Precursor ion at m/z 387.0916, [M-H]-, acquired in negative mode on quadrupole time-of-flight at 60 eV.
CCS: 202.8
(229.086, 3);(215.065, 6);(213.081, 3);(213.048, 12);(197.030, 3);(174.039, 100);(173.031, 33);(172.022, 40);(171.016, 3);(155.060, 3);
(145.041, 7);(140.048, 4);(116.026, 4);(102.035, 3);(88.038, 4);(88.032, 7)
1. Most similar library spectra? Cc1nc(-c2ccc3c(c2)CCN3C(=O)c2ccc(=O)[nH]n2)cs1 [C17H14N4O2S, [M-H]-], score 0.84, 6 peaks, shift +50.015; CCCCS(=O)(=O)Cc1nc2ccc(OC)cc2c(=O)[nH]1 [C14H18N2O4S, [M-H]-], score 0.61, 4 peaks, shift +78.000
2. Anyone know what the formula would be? C21H16N4O2S
3. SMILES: Cc1nc(-c2ccc3c(c2)CCN3C(=O)c2n[nH]c(=O)c3ccccc23)cs1
4. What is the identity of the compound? 4-[5-(2-methyl-1,3-thiazol-4-yl)-2,3-dihydro-1H-indole-1-carbonyl]-1,2-dihydrophthalazin-1-one
